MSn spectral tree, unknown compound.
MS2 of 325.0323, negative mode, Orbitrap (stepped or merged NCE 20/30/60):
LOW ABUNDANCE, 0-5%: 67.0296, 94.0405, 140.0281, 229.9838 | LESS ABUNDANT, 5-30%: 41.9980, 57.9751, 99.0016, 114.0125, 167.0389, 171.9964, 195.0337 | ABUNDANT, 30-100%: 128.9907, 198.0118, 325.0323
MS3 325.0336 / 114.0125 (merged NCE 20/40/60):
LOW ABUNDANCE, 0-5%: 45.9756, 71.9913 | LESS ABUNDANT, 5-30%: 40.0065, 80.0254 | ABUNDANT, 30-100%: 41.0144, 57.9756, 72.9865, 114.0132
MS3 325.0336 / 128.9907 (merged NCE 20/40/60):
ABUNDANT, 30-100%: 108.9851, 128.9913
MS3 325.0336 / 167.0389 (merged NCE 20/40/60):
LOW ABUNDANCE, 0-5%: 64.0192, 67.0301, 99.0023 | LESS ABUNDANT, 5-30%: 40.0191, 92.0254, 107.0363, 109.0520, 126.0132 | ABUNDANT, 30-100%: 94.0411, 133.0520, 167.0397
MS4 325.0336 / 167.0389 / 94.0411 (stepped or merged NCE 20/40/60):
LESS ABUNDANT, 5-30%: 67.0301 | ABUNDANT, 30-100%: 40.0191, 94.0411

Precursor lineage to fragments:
C13H11ClFN4OS-, minus C7H8N4OS gives C6H3ClF-
Ion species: [M-H]-
Empirical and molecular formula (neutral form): C13H12ClFN4OS
Give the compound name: 3-Chloro-5-fluoro-N-[1-(5-methyl-1,3,4-thiadiazol-2-yl)azetidin-3-yl]benzamide
SMILES: Cc1nnc(N2CC(NC(=O)c3cc(F)cc(Cl)c3)C2)s1
